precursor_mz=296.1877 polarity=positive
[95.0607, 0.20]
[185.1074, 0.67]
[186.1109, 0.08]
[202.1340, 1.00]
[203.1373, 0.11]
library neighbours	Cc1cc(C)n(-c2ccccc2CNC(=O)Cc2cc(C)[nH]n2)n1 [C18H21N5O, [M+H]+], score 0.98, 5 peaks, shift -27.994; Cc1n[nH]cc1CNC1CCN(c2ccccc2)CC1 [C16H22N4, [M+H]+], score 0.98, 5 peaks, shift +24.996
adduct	[M+H]+
formula	C17H21N5
fragments	202.1340 C12H16N3+; 185.1074 C12H13N2+; 95.0607 C5H7N2+
name	2-(3-{[(3-methyl-1H-pyrazol-4-yl)methyl]amino}piperidin-1-yl)benzonitrile
smiles	Cc1n[nH]cc1CNC1CCCN(c2ccccc2C#N)C1
instrument	Bruker timsTOF Pro 2
collision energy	20 eV
ccs	171.1
